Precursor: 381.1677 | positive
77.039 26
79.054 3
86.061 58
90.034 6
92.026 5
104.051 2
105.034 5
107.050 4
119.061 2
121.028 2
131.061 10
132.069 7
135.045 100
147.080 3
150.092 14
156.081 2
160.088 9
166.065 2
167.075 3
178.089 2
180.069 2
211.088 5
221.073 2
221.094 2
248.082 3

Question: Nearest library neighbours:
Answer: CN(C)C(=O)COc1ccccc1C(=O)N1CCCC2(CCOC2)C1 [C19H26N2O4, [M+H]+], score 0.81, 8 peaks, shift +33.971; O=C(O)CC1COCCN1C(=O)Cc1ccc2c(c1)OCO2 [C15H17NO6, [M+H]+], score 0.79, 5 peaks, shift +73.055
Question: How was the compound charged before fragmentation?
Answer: [M+H]+
Question: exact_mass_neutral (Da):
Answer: 380.1597
Question: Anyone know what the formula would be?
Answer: C19H20N6O3
Question: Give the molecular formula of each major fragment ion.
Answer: 150.092 C9H12NO+; 135.045 C8H7O2+; 90.034 C6H4N+; 86.061 C4H8NO+; 77.039 C6H5+
Question: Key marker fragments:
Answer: 105.034 = benzoyl, 77.039 = phenyl
Question: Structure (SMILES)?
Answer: Cc1nnnn1-c1cccc(NC(=O)c2ccccc2OCC(=O)N(C)C)c1
Question: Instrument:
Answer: Bruker timsTOF Pro 2
Question: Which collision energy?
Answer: 60 eV
Question: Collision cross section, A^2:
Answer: 199.3
